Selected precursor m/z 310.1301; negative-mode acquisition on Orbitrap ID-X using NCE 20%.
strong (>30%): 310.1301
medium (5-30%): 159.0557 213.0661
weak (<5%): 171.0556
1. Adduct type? [M-H]-
2. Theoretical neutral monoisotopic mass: 311.1382
3. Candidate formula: C16H17N5O2
4. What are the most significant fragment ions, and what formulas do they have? 213.0661 C12H9N2O2-; 171.0556 C10H7N2O-; 159.0557 C9H7N2O-
5. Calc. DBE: 11
6. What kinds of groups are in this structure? amide, benzene ring, pyrazole, pyrimidine
7. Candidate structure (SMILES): Cn1cc(NC(=O)CCCc2nc(=O)c3ccccc3[nH]2)cn1
